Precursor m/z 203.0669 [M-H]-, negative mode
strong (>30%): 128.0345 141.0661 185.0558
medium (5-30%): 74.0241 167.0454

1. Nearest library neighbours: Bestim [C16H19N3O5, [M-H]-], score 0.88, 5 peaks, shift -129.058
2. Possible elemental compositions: C10H17ClS (+1.1 ppm), C7H12N2O5 (-2.2 ppm), C13H10F2 (-4.3 ppm), C8H13FN2OS (+4.5 ppm)
3. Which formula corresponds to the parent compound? C7H12N2O5
4. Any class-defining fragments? 74.0241 = glycinate
5. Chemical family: Organic acids and derivatives / Carboxylic acids and derivatives
6. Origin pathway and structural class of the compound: Amino acids and Peptides / Small peptides / Dipeptides
7. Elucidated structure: OC(=O)CNC(=O)CCC(N)C(=O)O
8. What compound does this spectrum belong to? gamma-Glu-Gly
9. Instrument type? Orbitrap ID-X
10. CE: NCE 20
